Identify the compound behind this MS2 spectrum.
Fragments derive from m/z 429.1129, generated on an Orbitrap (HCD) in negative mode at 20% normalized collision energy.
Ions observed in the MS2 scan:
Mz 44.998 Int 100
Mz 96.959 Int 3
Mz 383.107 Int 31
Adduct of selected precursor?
[M+HCOO]-
Top-ranked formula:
C20H20N2O4S
Functional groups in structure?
amide; aniline nitrogen; sulfonamide; benzene ring; furan
Tentative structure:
Cc1ccc(S(=O)(=O)N(C)c2ccc(C(=O)NCc3ccco3)cc2)cc1
